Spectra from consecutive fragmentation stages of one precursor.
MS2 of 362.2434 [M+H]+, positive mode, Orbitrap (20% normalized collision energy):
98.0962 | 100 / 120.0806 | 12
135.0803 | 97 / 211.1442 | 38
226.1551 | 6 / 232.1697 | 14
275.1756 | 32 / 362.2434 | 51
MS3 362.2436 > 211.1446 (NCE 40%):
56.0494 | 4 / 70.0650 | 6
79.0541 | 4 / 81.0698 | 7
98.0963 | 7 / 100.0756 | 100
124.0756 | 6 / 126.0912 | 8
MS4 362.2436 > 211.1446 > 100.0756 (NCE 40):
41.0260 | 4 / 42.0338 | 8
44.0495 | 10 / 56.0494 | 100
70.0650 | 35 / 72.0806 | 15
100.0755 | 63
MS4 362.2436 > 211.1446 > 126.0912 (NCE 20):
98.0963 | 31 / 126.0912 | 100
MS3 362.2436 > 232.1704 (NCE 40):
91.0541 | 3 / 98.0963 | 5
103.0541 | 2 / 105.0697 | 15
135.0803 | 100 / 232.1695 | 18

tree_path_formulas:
C20H32N3O3+ -(C9H13NO)-> C11H19N2O2+ -(C6H9NO)-> C5H10NO+
C20H32N3O3+ -(C9H13NO)-> C11H19N2O2+ -(C4H7NO)-> C7H12NO+
MolecularFormula: C20H31N3O3. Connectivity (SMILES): COCc1ccc(CNC(=O)N2CCC(CN3CCOCC3)CC2)cc1.
